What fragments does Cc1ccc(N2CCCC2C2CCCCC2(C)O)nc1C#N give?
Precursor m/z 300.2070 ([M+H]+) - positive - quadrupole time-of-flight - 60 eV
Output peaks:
BIG PEAKS [over 30%]: 117.0450 [C7H5N2+] 186.1032 [C11H12N3+]. MID-SIZE PEAKS [5 to 30%]: 90.0338 [C6H4N+] 134.0717 [C7H8N3+] 144.0571 [C8H6N3+] 146.0716 [C8H8N3+] 158.0718 [C9H8N3+] 170.0716 [C10H8N3+] 171.0796 184.0875 [C11H10N3+]. SMALL PEAKS [up to 5%]: 68.0493 [C4H6N+] 91.0540 [C7H7+] 156.0597 159.0921 [C10H11N2+] 169.0735.
